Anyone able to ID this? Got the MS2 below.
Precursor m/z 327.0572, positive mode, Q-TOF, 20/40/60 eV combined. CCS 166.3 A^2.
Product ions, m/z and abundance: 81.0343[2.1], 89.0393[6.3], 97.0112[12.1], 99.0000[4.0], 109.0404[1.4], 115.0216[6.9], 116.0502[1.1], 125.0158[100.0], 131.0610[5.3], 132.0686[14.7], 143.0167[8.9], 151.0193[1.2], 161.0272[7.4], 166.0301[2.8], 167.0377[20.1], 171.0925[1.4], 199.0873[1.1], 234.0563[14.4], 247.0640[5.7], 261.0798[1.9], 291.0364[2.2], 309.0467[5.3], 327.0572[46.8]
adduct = [M+H]+
neutral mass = 326.0492
precursor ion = C14H16ClN2O3S+
fragments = 167.0377 C8H8ClN2+, 132.0686 C8H8N2+, 125.0158 C7H6Cl+
diagnostic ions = 125.0158 = chlorobenzyl
formula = C14H15ClN2O3S
rdbe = 8
groups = benzene ring; aryl chloride
smiles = O=S1(=O)CCCC1Cc1nc(Cc2ccccc2Cl)no1
